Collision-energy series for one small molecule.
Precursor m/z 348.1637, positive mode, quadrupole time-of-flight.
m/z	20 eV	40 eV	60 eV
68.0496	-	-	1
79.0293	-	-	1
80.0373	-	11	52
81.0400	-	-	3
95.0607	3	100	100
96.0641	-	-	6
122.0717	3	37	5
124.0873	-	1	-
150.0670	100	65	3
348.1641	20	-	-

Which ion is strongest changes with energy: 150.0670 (C7H8N3O+) at the low end, 95.0607 (C5H7N2+) at the high end.
Q: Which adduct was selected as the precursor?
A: [M+H]+
Q: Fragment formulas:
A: 150.0670 C7H8N3O+; 122.0717 C6H8N3+; 95.0607 C5H7N2+; 80.0373 C4H4N2+
Q: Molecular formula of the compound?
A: C17H19F2N5O
Q: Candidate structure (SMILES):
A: CN(C)c1cnc(C(=O)N2CCN(c3cccc(F)c3F)CC2)cn1
